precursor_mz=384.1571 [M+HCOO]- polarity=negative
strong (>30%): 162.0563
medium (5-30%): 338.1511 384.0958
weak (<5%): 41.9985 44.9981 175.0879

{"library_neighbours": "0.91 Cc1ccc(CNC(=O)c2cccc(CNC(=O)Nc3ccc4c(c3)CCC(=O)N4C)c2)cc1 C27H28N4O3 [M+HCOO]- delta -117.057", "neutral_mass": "339.1583", "candidate_formulas": "C14H24F3N3OS (-0.9 ppm), C10H23FN7O3P (+1.5 ppm), C19H21N3O3 (+1.8 ppm), C15H25F3NO2P (+4.1 ppm), C13H22N7O2P (+4.8 ppm); 22 CHNOPSFCl formulas within 5 ppm", "formula": "C19H21N3O3", "fragments": "338.1511 C19H20N3O3-, 162.0563 C9H8NO2-, 41.9985 CNO-", "smiles": "N(CC(O)c1ccccc1)C(=O)Nc1ccc2c(c1)CCC(=O)N2C", "instrument": "Orbitrap ID-X", "collision_energy": "20% (normalized)"}
